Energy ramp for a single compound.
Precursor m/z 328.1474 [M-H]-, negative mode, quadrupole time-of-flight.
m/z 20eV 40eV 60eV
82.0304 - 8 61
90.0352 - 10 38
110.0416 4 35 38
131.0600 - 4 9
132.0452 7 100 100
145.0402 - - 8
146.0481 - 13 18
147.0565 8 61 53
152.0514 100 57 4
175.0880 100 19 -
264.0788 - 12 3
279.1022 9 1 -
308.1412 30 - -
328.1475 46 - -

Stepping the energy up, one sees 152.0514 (C8H7FNO-) lose its lead to 132.0452 (C8H6NO-).
1. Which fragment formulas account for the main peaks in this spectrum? 308.1412 C18H18N3O2-; 264.0788 C15H10N3O2-; 175.0880 C10H11N2O-; 152.0514 C8H7FNO-; 147.0565 C8H7N2O-; 146.0481 C8H6N2O-; 132.0452 C8H6NO-; 110.0416 C6H5FN-
2. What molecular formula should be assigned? C18H20FN3O2
3. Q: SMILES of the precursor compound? CCNc1cc(C)ccc1NC(=O)c1cc(NC(C)=O)ccc1F
